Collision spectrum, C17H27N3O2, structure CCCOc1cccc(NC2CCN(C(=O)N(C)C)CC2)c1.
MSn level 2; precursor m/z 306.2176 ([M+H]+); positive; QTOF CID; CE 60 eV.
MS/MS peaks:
{"mzs": [72.045, 93.034, 106.066, 107.073, 118.066, 120.045, 133.053, 134.061, 135.081, 148.076, 162.092, 177.115], "intensities": [98.6, 14.4, 21.8, 19.6, 15.1, 21.2, 20.6, 100.0, 16.7, 28.2, 14.9, 9.6], "ion": ["C3H6NO+", "C6H5O+", "C7H8N+", "C7H9N+", "C8H8N+", "C7H6NO+", "C8H7NO+", "C8H8NO+", "C9H11O+", "C9H10NO+", "C10H12NO+", "C11H15NO+"]}
CCS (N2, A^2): 177.8
